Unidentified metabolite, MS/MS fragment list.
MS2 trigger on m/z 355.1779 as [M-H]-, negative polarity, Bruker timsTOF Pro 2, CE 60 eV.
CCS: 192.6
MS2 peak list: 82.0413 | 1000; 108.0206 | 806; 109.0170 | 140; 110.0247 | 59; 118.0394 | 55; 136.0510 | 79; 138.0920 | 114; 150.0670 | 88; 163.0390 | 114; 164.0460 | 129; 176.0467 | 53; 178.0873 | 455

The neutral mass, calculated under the [M-H]- assumption, is 355.1779 + 1.0073 = 356.1852 Da.
Candidates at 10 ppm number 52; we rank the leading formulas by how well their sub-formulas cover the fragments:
C19H24N4O3 +0.9 ppm, 100%
C12H24N10OS -1.0 ppm, 100%
C16H25FN4O4 -2.3 ppm, 100%
C14H25ClN8O +3.3 ppm, 100%
C17H29N2O4P -3.7 ppm, 100%
Parsimony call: C19H24N4O3 (+0.9 ppm, RDBE 10) beats C12H24N10OS, which covers the fragments equally but needs more heteroatom kinds.
Peak-by-peak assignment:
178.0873 C10H12NO2-, loss of C9H11N3O
164.0460 C7H6N3O2-, loss of C12H17NO
150.0670 C7H8N3O-, loss of C12H15NO2
138.0920 C8H12NO-, loss of C11H11N3O2
136.0510 C6H6N3O-, loss of C13H17NO2
108.0206 C4H2N3O-, loss of C15H21NO2
82.0413 C3H4N3-, loss of C16H19NO3
Cleaved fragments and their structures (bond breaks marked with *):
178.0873 *C(=O)C1CC(=O)N(C2CCCC2)C1
138.0920 *CC(=O)N(C*)C1CCCC1
108.0206 *C(=O)Nc1ccnn1*
82.0413 *Nc1ccnn1*
Our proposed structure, Cc1ccc(Cn2nccc2NC(=O)C2CC(=O)N(C3CCCC3)C2)o1, matches the formula C19H24N4O3.
Any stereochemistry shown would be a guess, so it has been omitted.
